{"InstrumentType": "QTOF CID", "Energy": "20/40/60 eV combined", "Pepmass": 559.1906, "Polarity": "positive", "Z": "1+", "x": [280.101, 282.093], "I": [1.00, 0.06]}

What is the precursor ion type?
[2M+H]+
Which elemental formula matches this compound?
C14H17NO3S
Annotated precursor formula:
C28H35N2O6S2+
Product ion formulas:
280.101 C14H18NO3S+
What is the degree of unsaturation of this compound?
7
